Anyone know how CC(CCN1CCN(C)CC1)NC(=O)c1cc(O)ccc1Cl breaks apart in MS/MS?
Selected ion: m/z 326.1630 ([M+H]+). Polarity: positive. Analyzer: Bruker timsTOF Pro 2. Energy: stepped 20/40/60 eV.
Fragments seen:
+++ above 30% of base peak:
154.9904 [C7H4ClO2+] 326.1640 [C16H25ClN3O2+] 226.0638 [C11H13ClNO2+]
++ 5-30%:
126.9952 [C6H4ClO+] 99.0001 [C5H4Cl+]
+ below 5%:
198.0325 [C9H9ClNO2+]
Ion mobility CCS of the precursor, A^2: 177.0
